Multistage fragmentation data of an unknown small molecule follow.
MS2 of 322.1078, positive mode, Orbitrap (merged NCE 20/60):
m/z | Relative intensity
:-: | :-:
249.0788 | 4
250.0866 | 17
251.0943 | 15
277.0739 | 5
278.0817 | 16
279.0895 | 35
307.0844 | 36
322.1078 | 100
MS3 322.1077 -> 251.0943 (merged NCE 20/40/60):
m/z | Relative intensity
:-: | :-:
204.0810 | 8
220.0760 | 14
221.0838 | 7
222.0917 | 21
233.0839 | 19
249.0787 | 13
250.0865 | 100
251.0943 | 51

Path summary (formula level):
C19H16NO4+ -(C3H3O2)-> C16H13NO2+
Adduct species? [M]+. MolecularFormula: C19H16NO4+. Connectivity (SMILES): COc1cc2c(cc1O)CC[n+]1cc3c4c(ccc3cc1-2)OCO4. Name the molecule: Groenlandicine. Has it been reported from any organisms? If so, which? Coptis trifolia, Coptis japonica.
